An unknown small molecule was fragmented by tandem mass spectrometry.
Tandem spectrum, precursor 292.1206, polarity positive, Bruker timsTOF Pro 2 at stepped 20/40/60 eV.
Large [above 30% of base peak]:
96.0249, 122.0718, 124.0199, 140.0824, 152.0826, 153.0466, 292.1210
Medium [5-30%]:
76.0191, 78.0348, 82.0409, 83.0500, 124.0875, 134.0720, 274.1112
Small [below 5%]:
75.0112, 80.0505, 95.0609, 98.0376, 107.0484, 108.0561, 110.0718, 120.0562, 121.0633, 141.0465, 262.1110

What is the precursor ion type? [M+H]+. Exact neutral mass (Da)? 291.1132. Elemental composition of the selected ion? C13H15FN5O2+. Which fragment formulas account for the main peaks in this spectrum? 274.1112 C13H13FN5O+; 153.0466 C7H6FN2O+; 141.0465 C6H6FN2O+; 124.0199 C6H3FNO+; 122.0718 C6H8N3+; 96.0249 C5H3FN+; 95.0609 C5H7N2+; 83.0500 C5H7O+. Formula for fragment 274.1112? C13H13FN5O+. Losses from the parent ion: H2O (water) to 274.1112. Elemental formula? C13H14FN5O2. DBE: 9. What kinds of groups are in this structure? amide, pyridine, aryl fluoride. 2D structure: c1ccnc(C(=O)NCC2CCOC2c2ncn[nH]2)c1F.
